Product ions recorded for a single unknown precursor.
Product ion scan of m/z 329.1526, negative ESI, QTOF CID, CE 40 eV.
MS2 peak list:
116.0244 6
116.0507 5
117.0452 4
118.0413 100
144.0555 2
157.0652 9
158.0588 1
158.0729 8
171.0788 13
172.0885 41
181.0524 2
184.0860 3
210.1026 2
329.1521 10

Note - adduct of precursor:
[M-H]-
Provide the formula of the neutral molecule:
C19H18N6
Predicted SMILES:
N#Cc1cccnc1NC1CCc2nnc(Cc3ccccc3)n2C1
